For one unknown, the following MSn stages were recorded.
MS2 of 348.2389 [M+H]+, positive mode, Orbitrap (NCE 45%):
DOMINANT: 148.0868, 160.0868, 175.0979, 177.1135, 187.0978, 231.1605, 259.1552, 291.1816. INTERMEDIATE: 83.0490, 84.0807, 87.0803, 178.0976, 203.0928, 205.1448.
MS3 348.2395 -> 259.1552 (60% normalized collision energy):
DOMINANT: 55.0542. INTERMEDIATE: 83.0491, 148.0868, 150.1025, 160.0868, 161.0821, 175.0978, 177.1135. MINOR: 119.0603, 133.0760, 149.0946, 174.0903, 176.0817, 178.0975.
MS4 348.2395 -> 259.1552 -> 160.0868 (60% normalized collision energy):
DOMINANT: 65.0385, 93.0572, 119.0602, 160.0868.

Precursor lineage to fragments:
C18H30N5O2+ -(C4H11NO)-> C14H19N4O+ -(C5H9NO)-> C9H10N3+
What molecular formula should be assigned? C18H29N5O2
Structure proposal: CCC(C)(OC)C(=O)N1CCc2nc(N3CCN(C)CC3)ncc2C1
